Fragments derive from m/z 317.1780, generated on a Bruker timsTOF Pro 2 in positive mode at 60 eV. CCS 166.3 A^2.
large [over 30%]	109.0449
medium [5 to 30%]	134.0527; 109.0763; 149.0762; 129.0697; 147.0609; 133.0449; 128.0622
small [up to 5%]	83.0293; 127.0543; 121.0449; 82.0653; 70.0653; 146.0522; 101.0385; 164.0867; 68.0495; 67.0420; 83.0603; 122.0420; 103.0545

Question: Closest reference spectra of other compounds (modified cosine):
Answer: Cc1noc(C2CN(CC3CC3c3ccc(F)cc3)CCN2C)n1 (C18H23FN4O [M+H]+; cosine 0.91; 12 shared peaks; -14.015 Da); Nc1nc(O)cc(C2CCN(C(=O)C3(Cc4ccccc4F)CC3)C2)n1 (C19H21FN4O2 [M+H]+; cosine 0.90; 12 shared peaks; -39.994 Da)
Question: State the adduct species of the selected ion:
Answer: [M+H]+
Question: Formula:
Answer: C17H21FN4O
Question: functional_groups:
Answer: urea; benzene ring; pyrrolidine; pyrazole; aryl fluoride
Question: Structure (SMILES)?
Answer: Cn1cc(CCNC(=O)N2CCCC2c2ccc(F)cc2)cn1
